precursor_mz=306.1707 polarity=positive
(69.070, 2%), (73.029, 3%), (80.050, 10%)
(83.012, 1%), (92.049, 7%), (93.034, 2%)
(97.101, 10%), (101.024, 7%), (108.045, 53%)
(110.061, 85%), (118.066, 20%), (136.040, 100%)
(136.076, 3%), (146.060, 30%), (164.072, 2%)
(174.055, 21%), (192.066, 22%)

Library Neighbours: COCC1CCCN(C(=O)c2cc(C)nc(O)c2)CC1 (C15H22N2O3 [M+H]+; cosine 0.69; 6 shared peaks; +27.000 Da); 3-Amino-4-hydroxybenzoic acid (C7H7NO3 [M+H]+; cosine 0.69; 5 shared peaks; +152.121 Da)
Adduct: [M+H]+
Formula: C17H23NO4
Fragments: 136.040 C7H6NO2+, 110.061 C6H8NO+, 108.045 C6H6NO+
Smiles: CC(C(=O)O)C(=O)Nc1ccccc1OCC1CCCCC1
Instrument: Bruker timsTOF Pro 2
Collision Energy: 40 eV
Ccs: 173.4
